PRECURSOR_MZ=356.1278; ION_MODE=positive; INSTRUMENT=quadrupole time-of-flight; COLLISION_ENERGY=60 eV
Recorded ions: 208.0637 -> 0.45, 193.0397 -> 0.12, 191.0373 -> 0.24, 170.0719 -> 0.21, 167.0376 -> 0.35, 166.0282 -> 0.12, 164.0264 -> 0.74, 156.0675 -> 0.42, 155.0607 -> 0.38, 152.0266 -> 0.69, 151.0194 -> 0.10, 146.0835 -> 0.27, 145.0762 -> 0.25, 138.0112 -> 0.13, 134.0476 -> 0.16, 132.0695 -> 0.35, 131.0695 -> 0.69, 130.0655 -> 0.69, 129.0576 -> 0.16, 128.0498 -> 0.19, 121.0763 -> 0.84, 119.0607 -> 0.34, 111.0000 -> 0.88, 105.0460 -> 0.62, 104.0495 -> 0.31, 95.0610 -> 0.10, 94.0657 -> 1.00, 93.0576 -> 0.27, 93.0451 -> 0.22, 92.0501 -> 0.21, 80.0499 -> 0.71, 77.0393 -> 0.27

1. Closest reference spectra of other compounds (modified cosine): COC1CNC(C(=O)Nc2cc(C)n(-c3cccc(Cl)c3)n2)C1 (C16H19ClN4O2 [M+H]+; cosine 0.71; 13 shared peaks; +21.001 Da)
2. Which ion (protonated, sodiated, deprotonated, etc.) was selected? [M+H]+
3. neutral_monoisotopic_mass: 355.1200
4. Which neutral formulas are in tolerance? C15H18F5NO3 (-0.5 ppm), C18H18ClN5O (+1.5 ppm), C13H26NO6PS (-3.7 ppm), C15H21F4NO2S (-6.7 ppm), C14H22N5O2PS (-7.5 ppm); 83 CHNOPSFCl formulas within 10 ppm
5. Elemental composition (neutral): C18H18ClN5O
6. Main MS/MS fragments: 121.0763 C7H9N2+; 111.0000 C6H4Cl+; 94.0657 C6H8N+
7. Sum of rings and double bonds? 12
8. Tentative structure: Cc1cc(NC(=O)C2CC2c2cnn(C)c2)nn1-c1cccc(Cl)c1
